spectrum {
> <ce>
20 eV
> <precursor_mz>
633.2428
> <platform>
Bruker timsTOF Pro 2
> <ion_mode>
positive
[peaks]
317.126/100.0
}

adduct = [2M+H]+
formula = C15H16N4O4
